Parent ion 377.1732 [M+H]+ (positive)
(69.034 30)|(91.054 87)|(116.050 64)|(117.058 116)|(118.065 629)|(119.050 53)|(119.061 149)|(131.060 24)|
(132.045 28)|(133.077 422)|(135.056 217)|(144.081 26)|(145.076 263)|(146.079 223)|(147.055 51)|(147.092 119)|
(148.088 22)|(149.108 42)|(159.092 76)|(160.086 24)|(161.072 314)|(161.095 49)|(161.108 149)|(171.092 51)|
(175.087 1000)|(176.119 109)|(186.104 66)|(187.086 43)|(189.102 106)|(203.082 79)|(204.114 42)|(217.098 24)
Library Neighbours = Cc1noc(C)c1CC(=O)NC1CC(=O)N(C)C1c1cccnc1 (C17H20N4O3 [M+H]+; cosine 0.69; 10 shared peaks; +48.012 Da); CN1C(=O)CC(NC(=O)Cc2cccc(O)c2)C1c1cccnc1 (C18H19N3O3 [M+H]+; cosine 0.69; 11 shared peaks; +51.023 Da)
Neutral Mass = 376.1648
Candidate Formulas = C20H20N6O2 (+3.1 ppm), C12H21F5N6O2 (+3.5 ppm), C15H21ClN10 (+5.3 ppm); 97 CHNOPSFCl formulas within 10 ppm
Formula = C20H20N6O2
Fragments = 175.087 C10H11N2O+; 133.077 C8H9N2+; 118.065 C8H8N+
Rdbe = 14
Smiles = Cc1ccccc1-c1nnn(CC(=O)N2c3ccccc3NC(=O)C2(C)C)n1
Instrument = Bruker timsTOF Pro 2
Collision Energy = 40 eV
Ccs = 194.4
